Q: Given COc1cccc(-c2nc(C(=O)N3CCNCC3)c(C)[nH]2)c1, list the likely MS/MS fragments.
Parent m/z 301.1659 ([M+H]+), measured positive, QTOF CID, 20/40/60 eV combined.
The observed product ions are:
• 87.0924  6
• 117.0583  3
• 119.0483  3
• 133.0659  3
• 134.0614  7
• 144.0691  4
• 146.0609  4
• 160.0767  21
• 172.0650  5
• 174.0561  7
• 187.0876  2
• 200.0593  9
• 215.0828  100
• 233.0930  7
• 258.1246  12
• 301.1661  35
Collision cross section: 177.5
